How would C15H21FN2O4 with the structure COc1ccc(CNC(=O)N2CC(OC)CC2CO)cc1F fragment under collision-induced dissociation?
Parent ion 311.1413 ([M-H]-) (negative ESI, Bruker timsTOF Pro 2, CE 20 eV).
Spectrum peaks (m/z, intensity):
80.0509:60[C5H6N-] 98.0614:216[C5H8NO-] 112.0767:37[C6H10NO-] 152.0512:754[C8H7FNO-] 180.0466:746[C9H7FNO2-] 249.1041:165[C13H14FN2O2-] 261.1052:142[C14H14FN2O2-] 279.1149:270[C14H16FN2O3-] 281.1304:21[C14H18FN2O3-] 311.1417:999[C15H20FN2O4-]
CCS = 177.0
